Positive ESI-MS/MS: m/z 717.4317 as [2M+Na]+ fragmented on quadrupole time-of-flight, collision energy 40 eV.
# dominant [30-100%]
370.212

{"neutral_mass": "347.2209", "formula": "C19H29N3O3"}
